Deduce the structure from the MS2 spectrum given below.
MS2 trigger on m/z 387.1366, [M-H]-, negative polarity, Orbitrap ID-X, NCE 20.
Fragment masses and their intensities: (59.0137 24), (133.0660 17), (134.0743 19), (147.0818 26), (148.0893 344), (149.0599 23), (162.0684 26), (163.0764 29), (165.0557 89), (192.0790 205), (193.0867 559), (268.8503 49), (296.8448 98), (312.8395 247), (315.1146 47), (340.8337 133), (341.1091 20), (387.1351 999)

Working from [M-H]-: M = 387.1366 + 1.0073 = 388.1439 Da.
Elemental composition C22H25ClO4 (-0.7 ppm, RDBE 10), picked from 63 formulas within 5 ppm.
Given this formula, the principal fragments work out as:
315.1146 C19H20ClO2-, loss of C3H4O2
193.0867 C11H13O3-, loss of C11H11ClO
192.0790 C11H12O3-, loss of C11H12ClO
148.0893 C10H12O-, loss of C12H12ClO3
Product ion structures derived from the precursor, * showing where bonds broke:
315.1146 *c1ccc(OCc2cc(Cl)cc3c2OC(C)(C)C3)c(C)c1C
193.0867 *Oc1ccc(CCC(=O)O)c(C)c1C
192.0790 *Oc1ccc(CCC(=O)O)c(C)c1C
The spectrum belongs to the C22H25ClO4 compound Cc1c(CCC(=O)O)ccc(OCc2cc(Cl)cc3c2OC(C)(C)C3)c1C.
